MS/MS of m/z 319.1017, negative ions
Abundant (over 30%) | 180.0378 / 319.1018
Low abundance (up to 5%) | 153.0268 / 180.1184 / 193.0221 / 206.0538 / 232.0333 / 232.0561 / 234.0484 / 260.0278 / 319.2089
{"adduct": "[M-H]-", "candidate_formulas": "C12H23F3O2S2 (-0.6 ppm), C15H14F2N4O2 (+1.5 ppm), C18H21FS2 (+6.6 ppm), C17H17FO5 (+9.3 ppm); 64 CHNOPSFCl formulas within 10 ppm", "formula": "C15H14F2N4O2", "fragments": "180.0378 C8H4F2N3-", "groups": "imide; benzene ring; pyrimidine; aryl fluoride", "smiles": "CC(C)N1C(=O)CC(Nc2ncnc3cc(F)c(F)cc23)C1=O", "name": "3-[(6,7-difluoroquinazolin-4-yl)amino]-1-(propan-2-yl)pyrrolidine-2,5-dione", "instrument": "Bruker timsTOF Pro 2", "collision_energy": "20 eV", "ccs": "170.7"}
